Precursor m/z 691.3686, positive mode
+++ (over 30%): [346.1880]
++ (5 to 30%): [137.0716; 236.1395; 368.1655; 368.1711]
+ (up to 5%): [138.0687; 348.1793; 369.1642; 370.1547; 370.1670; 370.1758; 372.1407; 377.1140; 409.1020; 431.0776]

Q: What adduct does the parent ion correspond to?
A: [2M+H]+
Q: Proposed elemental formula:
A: C17H23N5O3
Q: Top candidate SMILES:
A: CC1OCCN(C(=O)c2cn(C(C)C)cn2)C1c1nc(C2CC2)no1
Q: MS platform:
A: Bruker timsTOF Pro 2
Q: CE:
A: 40 eV
Q: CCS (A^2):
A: 260.5
